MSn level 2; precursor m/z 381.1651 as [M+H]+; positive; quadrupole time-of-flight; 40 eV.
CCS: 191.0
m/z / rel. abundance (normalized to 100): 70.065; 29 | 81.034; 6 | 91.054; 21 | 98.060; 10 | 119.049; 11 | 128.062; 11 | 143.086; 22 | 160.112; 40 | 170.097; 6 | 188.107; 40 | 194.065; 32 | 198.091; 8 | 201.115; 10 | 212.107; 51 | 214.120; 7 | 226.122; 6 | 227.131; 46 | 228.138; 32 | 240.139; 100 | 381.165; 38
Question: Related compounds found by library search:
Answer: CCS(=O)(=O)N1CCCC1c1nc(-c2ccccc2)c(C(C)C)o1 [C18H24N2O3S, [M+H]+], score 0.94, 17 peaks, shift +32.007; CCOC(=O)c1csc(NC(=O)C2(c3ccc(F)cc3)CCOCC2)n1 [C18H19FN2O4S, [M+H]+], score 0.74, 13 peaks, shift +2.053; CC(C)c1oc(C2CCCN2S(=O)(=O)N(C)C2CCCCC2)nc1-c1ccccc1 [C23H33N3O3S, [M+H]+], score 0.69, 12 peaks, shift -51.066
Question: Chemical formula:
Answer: C19H25FN2O3S
Question: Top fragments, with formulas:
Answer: 240.139 C16H18NO+, 228.138 C15H18NO+, 227.131 C15H17NO+, 212.107 C14H14NO+, 194.065 C7H13FNO2S+, 188.107 C12H14NO+, 160.112 C11H14N+, 70.065 C4H8N+
Question: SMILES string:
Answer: CC(C)c1oc(C2CCCN2S(=O)(=O)CCCF)nc1-c1ccccc1
